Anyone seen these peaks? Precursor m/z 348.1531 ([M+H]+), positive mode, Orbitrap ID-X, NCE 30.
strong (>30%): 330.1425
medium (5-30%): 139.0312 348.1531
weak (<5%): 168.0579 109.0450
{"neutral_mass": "347.1452", "precursor_ion": "C20H24ClFNO+", "fragments": "330.1425 C20H22ClFN+; 168.0579 C9H11ClN+; 139.0312 C8H8Cl+", "neutral_losses": "H2O (water) to 330.1425", "diagnostic_ions": "109.0450 = fluorobenzyl", "formula": "C20H23ClFNO", "rdbe": "9", "class": "Benzylpiperidines", "groups": "alcohol; tertiary amine; benzene ring; piperidine; aryl fluoride; aryl chloride", "smiles": "OC(CN1CCC(Cc2ccc(F)cc2)CC1)c1ccc(Cl)cc1", "name": "Eliprodil"}
